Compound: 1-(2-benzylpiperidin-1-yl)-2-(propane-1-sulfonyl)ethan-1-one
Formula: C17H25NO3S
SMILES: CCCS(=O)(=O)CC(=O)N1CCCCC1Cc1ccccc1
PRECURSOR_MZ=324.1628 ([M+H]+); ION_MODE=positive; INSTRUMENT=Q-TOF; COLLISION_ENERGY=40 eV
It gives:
79.0543 (23)
81.0698 (91)
84.0807 (31)
91.0544 (1000)
105.0703 (89)
113.0830 (20)
115.0543 (99)
117.0702 (819)
126.0917 (78)
129.0702 (26)
130.0784 (42)
131.0861 (157)
143.0863 (22)
159.1164 (43)
176.1432 (80)
